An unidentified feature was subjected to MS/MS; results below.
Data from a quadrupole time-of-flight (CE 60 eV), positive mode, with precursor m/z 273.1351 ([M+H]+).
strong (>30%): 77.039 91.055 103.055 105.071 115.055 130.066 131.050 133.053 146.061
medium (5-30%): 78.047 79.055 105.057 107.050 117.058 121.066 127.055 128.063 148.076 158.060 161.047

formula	C14H16N4O2
smiles	CCn1nncc1C(=O)N1CCc2ccc(O)cc2C1
